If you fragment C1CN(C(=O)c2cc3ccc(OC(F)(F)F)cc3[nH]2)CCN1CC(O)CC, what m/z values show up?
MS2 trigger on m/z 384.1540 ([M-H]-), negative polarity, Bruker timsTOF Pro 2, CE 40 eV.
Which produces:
- low (0-5%): 131.0372 271.0702 298.1571 315.1587
- mid (5-30%): 84.9905 134.0410 269.0544 312.0962 326.1115
- high (30-100%): 200.0330 384.1531
CCS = 196.5
